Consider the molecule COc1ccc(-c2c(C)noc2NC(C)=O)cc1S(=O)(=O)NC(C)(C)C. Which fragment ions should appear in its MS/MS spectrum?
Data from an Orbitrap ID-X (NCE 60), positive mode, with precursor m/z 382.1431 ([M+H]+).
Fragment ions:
[103.054, 23]
[117.057, 39]
[128.049, 22]
[130.065, 72]
[132.080, 61]
[134.060, 21]
[145.028, 23]
[146.060, 43]
[156.044, 36]
[158.060, 100]
[159.068, 61]
[160.063, 17]
[161.083, 18]
[162.055, 36]
[174.055, 27]
[184.051, 61]
[186.055, 53]
[187.063, 21]
[202.050, 22]
[267.044, 43]
